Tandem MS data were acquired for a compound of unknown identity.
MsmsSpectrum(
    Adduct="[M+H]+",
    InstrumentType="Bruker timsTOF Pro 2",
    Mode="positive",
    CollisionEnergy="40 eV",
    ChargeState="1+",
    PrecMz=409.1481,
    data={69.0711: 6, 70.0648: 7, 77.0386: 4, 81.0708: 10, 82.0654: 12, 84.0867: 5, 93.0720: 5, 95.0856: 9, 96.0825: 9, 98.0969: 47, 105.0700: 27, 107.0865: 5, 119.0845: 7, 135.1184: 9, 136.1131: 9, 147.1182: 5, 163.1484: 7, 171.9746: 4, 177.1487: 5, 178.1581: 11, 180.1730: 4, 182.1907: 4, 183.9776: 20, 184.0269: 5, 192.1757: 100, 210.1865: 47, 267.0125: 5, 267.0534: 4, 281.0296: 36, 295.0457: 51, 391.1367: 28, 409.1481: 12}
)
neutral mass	408.1412
precursor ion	C20H30BrN2O2+
fragments	295.0457 C13H16BrN2O+; 281.0296 C12H14BrN2O+; 210.1865 C13H24NO+; 192.1757 C13H22N+; 98.0969 C6H12N+
formula	C20H29BrN2O2
rdbe	7
groups	amide; alcohol; tertiary amine; benzene ring; piperidine; aryl bromide
smiles	CC1CCC(O)C(C2CCCCN2CC(=O)Nc2ccccc2Br)C1
